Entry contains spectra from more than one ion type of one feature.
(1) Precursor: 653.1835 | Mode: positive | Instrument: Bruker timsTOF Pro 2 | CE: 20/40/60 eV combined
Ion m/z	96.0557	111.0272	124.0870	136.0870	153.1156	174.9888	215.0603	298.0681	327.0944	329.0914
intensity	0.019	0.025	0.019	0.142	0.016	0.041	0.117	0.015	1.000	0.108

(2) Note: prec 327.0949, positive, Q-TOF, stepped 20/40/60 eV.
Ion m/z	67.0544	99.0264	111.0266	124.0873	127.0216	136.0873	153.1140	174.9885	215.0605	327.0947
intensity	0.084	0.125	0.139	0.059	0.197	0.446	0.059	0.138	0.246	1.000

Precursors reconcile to 326.0881 from 653.1835 as [2M+H]+; 326.0876 from 327.0949 as [M+H]+.
- Suggest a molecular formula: C13H18N4O2S2
- Which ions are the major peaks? from the [M+H]+ precursor, 215.0605 C7H11N4O2S+, 174.9885 C6H7O2S2+, 136.0873 C7H10N3+, 111.0266 C6H7S+, 99.0264 C5H7S+
- In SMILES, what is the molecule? Cc1cc(S(=O)(=O)NCc2nnc(C)n2C2CC2)sc1C
- What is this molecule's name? N-[(4-cyclopropyl-5-methyl-4H-1,2,4-triazol-3-yl)methyl]-4,5-dimethylthiophene-2-sulfonamide
